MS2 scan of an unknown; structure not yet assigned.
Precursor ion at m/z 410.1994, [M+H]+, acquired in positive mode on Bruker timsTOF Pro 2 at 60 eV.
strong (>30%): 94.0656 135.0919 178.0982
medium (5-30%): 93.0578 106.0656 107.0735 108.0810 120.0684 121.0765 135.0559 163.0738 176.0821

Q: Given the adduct [M+H]+, what is the neutral mass? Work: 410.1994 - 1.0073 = 409.1921 Da.
Of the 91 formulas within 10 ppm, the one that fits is C22H24FN5O2 (+1.8 ppm, RDBE 13).
Explained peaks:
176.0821 C9H10N3O+, loss of C13H15FN2O
135.0919 C8H11N2+, loss of C14H14FN3O2
121.0765 C7H9N2+, loss of C15H16FN3O2
106.0656 C7H8N+, loss of C15H17FN4O2
94.0656 C6H8N+, loss of C16H17FN4O2
Cleavage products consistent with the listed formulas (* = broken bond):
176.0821 *C(=O)NCc1ccc(N(C)C)nc1
135.0919 *Cc1ccc(N(C)C)nc1
121.0765 *c1ccc(N(C)C)nc1
94.0656 *Cc1ccc(*)nc1
The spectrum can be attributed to (2S,3S)-N-{[6-(dimethylamino)pyridin-3-yl]methyl}-2-[1-(2-fluorophenyl)-1H-pyrazol-4-yl]oxolane-3-carboxamide, C22H24FN5O2, CN(C)c1ccc(CNC(=O)C2CCOC2c2cnn(-c3ccccc3F)c2)cn1.
Stereochemistry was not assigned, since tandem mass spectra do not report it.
